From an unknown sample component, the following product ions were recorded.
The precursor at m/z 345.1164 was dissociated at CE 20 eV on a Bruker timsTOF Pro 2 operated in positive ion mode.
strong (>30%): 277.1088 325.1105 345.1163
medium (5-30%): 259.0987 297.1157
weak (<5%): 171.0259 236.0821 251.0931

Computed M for [M+H]+: 345.1164 - 1.0073 = 344.1091
Elemental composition C17H14F2N4O2 (+1.9 ppm, RDBE 12), picked from 86 formulas within 10 ppm.
My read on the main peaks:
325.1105 C17H14FN4O2+, loss of hydrogen fluoride (FH)
277.1088 C16H13N4O+, loss of CH2F2O
Taken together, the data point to Cn1cnc(-c2cccc(NC(=O)c3cccc(OC(F)F)c3)c2)n1 (C17H14F2N4O2).
Be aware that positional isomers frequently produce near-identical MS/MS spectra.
